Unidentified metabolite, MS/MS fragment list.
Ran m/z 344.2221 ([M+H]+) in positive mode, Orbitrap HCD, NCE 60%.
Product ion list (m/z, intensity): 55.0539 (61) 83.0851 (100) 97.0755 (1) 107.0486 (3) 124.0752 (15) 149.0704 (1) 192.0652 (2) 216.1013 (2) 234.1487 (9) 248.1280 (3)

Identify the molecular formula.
C21H29NO3
Which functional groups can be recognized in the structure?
ester; amide; benzene ring
Give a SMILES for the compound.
Cc1cc(OC(=O)C2CCCCC2)ccc1NC(=O)C1CCCCC1
